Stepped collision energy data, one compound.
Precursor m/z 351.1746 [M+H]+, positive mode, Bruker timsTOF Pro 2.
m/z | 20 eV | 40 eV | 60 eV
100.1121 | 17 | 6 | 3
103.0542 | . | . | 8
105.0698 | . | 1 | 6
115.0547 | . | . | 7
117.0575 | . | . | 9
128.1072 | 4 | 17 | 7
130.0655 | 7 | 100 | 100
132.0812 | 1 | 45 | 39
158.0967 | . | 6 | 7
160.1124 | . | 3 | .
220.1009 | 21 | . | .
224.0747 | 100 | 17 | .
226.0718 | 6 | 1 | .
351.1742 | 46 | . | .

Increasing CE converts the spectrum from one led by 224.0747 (C11H14NO2S+) to one led by 130.0655 (C9H8N+).
1. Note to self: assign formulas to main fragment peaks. 224.0747 C11H14NO2S+; 132.0812 C9H10N+; 130.0655 C9H8N+; 128.1072 C7H14NO+; 100.1121 C6H14N+
2. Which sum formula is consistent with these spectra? C18H26N2O3S
3. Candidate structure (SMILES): CCS(=O)(=O)N1Cc2ccccc2CC1C(=O)N1CCCC(C)C1
